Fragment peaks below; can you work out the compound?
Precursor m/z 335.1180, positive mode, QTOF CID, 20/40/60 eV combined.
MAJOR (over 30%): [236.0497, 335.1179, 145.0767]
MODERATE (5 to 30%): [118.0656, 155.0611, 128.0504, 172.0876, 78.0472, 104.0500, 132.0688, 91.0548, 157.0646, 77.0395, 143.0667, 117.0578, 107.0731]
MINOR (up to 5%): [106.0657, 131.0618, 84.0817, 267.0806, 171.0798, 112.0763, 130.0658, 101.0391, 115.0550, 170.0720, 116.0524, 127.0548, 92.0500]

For [M+H]+ the neutral molecule weighs 335.1180 - 1.0073 = 334.1107.
The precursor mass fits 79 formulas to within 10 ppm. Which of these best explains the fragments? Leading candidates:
C15H15F5N2O +0.8 ppm, 100%
C13H12F2N8O +1.5 ppm, 100%
C10H13F3N8O2 -1.9 ppm, 100%
C15H18N4O3S +2.3 ppm, 98%
C12H17ClF2N6O -4.0 ppm, 99%
The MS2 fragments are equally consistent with C15H18N4O3S and with C15H15F5N2O; C15H18N4O3S is the formula (+2.3 ppm, RDBE 9).
Main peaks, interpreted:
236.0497 C10H10N3O2S+, loss of C5H9NO
155.0611 C10H7N2+, loss of C5H12N2O3S
145.0767 C9H9N2+, loss of C6H10N2O3S
132.0688 C8H8N2+, loss of C7H11N2O3S
128.0504 C9H6N+, loss of C6H13N3O3S
118.0656 C8H8N+, loss of C7H11N3O3S
104.0500 C7H6N+, loss of C8H13N3O3S
91.0548 C7H7+, loss of C8H12N4O3S; benzyl/tropylium
78.0472 C6H6+, loss of C9H13N4O3S
Rough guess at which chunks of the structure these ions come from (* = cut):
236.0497 *Cc1cccc(NS(=O)(=O)c2cn[nH]c2)c1
104.0500 *Cc1cccc(N*)c1
91.0548 *Cc1cccc(*)c1
78.0472 *c1cccc(*)c1
Annotated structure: N-{3-[(2-oxopiperidin-1-yl)methyl]phenyl}-1H-pyrazole-4-sulfonamide (C15H18N4O3S), O=C1CCCCN1Cc1cccc(NS(=O)(=O)c2cn[nH]c2)c1
